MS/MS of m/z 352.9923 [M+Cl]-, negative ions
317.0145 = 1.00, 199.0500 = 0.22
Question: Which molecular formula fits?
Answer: C15H11ClN2O2S
Question: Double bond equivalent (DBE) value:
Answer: 11
Question: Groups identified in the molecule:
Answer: amide; pyridine; furan; thiophene; aryl chloride
Question: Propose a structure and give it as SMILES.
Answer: O=C(NCc1cncc(-c2ccoc2)c1)c1ccc(Cl)s1
Question: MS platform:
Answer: Orbitrap ID-X
Question: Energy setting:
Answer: NCE 20
